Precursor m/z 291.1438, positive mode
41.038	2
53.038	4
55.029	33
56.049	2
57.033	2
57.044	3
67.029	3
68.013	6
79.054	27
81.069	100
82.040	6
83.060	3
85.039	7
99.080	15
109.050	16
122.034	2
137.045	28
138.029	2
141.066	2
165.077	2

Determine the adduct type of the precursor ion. [M+H]+. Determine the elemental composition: C14H18N4O3. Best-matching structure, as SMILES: CCOc1cnc(-c2noc(C3(O)CCCCC3)n2)cn1. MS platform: Orbitrap ID-X. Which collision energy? 60% (normalized).
